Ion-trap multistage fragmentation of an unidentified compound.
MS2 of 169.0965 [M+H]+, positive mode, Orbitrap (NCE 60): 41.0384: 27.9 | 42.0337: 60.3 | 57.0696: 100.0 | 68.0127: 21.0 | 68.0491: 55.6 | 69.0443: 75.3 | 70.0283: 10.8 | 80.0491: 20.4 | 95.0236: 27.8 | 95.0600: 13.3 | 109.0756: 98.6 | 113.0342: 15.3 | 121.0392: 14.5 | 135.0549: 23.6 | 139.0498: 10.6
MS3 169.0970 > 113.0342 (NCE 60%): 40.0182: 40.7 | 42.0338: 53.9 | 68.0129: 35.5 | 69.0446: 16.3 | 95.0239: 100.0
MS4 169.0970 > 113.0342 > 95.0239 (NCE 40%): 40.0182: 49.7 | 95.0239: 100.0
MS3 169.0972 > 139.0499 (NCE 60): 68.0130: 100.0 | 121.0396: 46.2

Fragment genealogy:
C8H13N2O2+ -(C4H8)-> C4H5N2O2+ -(H2O)-> C4H3N2O+
C8H13N2O2+ -(C2H6)-> C6H7N2O2+
What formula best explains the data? C8H12N2O2
Q: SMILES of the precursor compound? n1cc(C(=O)O)c(C(C)(C)C)[nH]1
